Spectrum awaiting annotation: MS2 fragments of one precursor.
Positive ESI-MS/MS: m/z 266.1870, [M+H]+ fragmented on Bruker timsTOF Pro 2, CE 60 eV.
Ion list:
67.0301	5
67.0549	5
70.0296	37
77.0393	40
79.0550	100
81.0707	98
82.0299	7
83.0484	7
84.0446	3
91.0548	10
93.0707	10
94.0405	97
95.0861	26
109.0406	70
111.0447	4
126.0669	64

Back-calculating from [M+H]+, 266.1870 - 1.0073 yields a neutral mass of 265.1797 Da.
How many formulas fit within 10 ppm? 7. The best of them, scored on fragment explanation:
C7H23N9S 0.0 ppm, 47%
C11H24FN3O3 -1.7 ppm, 53%
C14H23N3O2 +2.6 ppm, 100%
C12H28NO3P -3.6 ppm, 40%
C7H20FN9O +8.4 ppm, 59%
The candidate C14H23N3O2 wins on explained fragment intensity; error +2.6 ppm, RDBE 5.
Fragments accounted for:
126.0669 C5H8N3O+, loss of C9H16O
109.0406 C5H5N2O+, loss of C9H19NO
95.0861 C7H11+, loss of C7H13N3O2
94.0405 C4H4N3+, loss of C10H20O2
93.0707 C7H9+, loss of C7H15N3O2
91.0548 C7H7+, loss of C7H17N3O2
81.0707 C6H9+, loss of C8H15N3O2
79.0550 C6H7+, loss of C8H17N3O2
70.0296 C3H4NO+, loss of C11H20N2O
Substructure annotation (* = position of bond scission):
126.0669 *Nc1nccc(OC)n1
109.0406 *c1nccc(OC)n1
95.0861 *C(*)C1CCCCC1
94.0405 *Nc1nccc(*)n1
Best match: COc1ccnc(NC(CCO)C2CCCCC2)n1 [C14H23N3O2]
Isomers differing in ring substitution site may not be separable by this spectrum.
